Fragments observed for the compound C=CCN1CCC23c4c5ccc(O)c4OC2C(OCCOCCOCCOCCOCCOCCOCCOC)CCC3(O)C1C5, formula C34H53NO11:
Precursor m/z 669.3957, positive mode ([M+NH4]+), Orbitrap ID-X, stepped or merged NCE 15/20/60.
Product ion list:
59.049, 0.24 <C3H7O+>
70.065, 0.10 <C4H8N+>
161.060, 0.15 <C10H9O2+>
165.070, 0.09
183.081, 0.09 <C13H11O+>
211.076, 0.36 <C14H11O2+>
212.071, 1.00 <C13H10NO2+>
252.102, 0.12 <C16H14NO2+>
253.110, 0.87 <C16H15NO2+>
268.134, 0.11 <C17H18NO2+>
294.149, 0.68 <C19H20NO2+>
652.371, 0.13 <C34H54NO11+>
